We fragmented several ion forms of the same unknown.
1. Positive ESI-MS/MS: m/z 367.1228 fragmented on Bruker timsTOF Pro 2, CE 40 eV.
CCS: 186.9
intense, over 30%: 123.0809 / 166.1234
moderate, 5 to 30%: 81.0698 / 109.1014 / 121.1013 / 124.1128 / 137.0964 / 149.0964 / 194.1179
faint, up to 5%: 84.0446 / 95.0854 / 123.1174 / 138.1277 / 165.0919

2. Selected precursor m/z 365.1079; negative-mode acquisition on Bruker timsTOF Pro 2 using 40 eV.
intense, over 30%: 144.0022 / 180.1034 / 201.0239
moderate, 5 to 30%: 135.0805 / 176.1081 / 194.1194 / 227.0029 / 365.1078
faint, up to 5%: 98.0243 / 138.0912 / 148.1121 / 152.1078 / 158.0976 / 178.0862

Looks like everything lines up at 366.1155 from 367.1228 as [M+H]+; 366.1152 from 365.1079 as [M-H]- neutral.
{"formula": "C18H20ClFN2O3", "fragments": "from the [M+H]+ precursor, 194.1179 C11H16NO2+, 137.0964 C9H13O+, 123.0809 C8H11O+, 109.1014 C8H13+, 81.0698 C6H9+", "smiles": "O=C(CN1C(=O)CC2(CCCCC2)CC1=O)Nc1ccc(F)c(Cl)c1", "name": "N-(3-chloro-4-fluorophenyl)-2-{2,4-dioxo-3-azaspiro[5.5]undecan-3-yl}acetamide"}
